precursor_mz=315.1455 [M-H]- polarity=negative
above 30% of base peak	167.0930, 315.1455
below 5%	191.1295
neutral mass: 316.1535
formula: C16H20N4O3
smiles: Cc1ccc(CC(=O)N2CCCC(c3n[nH]c(=O)[nH]3)C2)cc1O
instrument: Orbitrap ID-X
collision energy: NCE 20%
